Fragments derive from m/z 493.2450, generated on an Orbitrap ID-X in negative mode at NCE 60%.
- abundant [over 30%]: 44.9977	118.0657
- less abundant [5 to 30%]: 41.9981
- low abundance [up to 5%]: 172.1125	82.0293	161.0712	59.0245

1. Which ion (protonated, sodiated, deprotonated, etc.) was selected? [M+HCOO]-
2. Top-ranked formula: C26H32N4O3
3. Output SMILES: CC(NC(=O)N1CC(c2ccccc2)C2COCCC21)c1ccc(NC(=O)NC2CC2)cc1
